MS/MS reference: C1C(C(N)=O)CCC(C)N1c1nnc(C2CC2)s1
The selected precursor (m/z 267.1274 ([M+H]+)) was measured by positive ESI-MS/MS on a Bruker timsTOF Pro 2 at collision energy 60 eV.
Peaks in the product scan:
major [> 30 %] | 77.0386 [C6H5+] 79.0542 [C6H7+] 81.0702 [C6H9+] 125.0174 [C5H5N2S+]
moderate [5–30 %] | 67.0415 [C4H5N+] 68.0495 [C4H6N+] 71.9902 75.0008 84.9857 [C2HN2S+] 86.0064 93.0572 [C6H7N+] 98.0063 100.0208 143.0282 154.0442 [C6H8N3S+]
